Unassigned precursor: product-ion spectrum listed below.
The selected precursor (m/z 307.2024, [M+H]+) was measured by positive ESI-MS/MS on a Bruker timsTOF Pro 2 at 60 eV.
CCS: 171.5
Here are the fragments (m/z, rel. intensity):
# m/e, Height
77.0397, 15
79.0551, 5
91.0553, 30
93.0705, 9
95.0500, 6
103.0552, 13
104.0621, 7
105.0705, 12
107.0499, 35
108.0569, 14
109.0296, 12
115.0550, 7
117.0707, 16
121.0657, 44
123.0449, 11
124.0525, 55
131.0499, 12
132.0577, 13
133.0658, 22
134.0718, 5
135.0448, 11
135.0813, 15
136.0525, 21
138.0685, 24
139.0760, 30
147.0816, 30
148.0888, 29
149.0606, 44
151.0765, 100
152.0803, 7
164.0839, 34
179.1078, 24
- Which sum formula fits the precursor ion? C17H27N2O3+
- Exercise: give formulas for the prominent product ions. 164.0839 C10H12O2+; 147.0816 C10H11O+; 124.0525 C7H8O2+; 121.0657 C8H9O+; 107.0499 C7H7O+
- Identify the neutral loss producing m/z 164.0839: C7H15N2O
- Formula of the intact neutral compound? C17H26N2O3
- What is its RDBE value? 6
- 2D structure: COc1ccc(C(C)(C)C(=O)N2CCCNCC2)cc1OC
